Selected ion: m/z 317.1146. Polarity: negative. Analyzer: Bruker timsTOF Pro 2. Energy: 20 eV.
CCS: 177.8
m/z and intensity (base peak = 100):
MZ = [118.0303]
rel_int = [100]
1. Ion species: [M-H]-
2. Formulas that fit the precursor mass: C16H18N2O5 (+1.0 ppm), C13H19FN2O6 (-2.6 ppm), C11H19ClF4N4 (-4.9 ppm), C11H18F4N2O4 (+5.0 ppm); 57 CHNOPSFCl formulas within 10 ppm
3. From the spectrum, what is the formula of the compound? C16H18N2O5
4. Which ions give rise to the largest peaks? 118.0303 C7H4NO-
5. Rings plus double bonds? 9
6. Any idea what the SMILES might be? N#Cc1ccc(OCC(=O)N(CC(=O)O)C2CCOCC2)cc1
